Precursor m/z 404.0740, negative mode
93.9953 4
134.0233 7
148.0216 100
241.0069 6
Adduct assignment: [M-H]-
Give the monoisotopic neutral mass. 405.0817
Which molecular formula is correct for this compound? C18H19N3O4S2
Major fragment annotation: 148.0216 C8H6NS-; 134.0233 C7H4NO2-; 93.9953 CH4NO2S-
Q: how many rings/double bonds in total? 11
What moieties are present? amide; methoxy; sulfonamide; benzene ring; thiazole
Propose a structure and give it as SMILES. C(=O)(CN(C)S(=O)(=O)c1ccc2nc(C)sc2c1)Nc1ccc(OC)cc1
Name: N-(4-methoxyphenyl)-2-(N-methyl-2-methyl-1,3-benzothiazole-6-sulfonamido)acetamide
Instrument: Bruker timsTOF Pro 2
Collision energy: 60 eV
Collision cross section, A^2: 200.9
